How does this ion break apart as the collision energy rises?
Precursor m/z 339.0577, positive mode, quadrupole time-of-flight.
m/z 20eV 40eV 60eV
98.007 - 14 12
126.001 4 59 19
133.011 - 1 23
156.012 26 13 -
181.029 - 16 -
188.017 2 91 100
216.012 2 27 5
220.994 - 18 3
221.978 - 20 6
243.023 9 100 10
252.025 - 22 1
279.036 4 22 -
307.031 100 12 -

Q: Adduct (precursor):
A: [M+H]+
Q: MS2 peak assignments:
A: 307.031 C14H12ClN2O2S+; 279.036 C13H12ClN2OS+; 243.023 C12H7N2O2S+; 220.994 C10H6ClN2S+; 156.012 C6H6NO2S+; 126.001 C5H4NOS+; 98.007 C4H4NS+
Q: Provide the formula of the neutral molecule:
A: C15H15ClN2O3S
Q: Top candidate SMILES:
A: COCc1ncsc1C(=O)N1CC(C)Oc2c(Cl)cccc21
